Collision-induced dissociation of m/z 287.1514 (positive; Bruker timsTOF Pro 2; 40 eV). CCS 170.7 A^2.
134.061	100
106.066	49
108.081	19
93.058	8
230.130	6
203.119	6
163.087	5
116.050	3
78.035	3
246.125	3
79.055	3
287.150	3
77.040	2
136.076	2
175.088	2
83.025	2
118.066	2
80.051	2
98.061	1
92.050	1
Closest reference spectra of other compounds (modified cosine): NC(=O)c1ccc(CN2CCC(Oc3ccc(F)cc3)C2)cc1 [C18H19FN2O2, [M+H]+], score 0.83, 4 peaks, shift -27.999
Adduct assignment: [M+H]+
Neutral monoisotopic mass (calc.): 286.1430
Possible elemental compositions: C10H21F3N4S (+0.8 ppm), C8H18N10S (+1.6 ppm), C15H18N4O2 (+4.0 ppm), C10H16F2N8 (-8.7 ppm), C8H15FN10O (+9.4 ppm); 23 CHNOPSFCl formulas within 10 ppm
Predicted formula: C15H18N4O2
Major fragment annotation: 203.119 C12H15N2O+; 134.061 C8H8NO+; 108.081 C7H10N+; 106.066 C7H8N+; 93.058 C6H7N+
functional_groups: amide; pyridine; pyrrolidine
Compound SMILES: CCc1cnccc1C(=O)N1CCC(c2nc(C)no2)C1
Q: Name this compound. 3-ethyl-4-[3-(3-methyl-1,2,4-oxadiazol-5-yl)pyrrolidine-1-carbonyl]pyridine
